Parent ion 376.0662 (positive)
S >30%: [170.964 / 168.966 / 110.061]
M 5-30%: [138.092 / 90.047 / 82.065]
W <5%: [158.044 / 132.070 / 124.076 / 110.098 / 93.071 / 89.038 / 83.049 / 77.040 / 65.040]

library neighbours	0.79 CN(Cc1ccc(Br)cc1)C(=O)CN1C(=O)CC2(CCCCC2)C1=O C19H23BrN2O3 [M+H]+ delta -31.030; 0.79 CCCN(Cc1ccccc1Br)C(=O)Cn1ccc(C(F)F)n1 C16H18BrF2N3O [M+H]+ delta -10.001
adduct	[M+H]+
formula	C17H18BrN3O2
groups	benzene ring; aryl bromide
smiles	CCc1noc(CC)c1Cc1nc(Cc2cccc(Br)c2)no1
instrument	Bruker timsTOF Pro 2
collision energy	40 eV
ccs	174.7
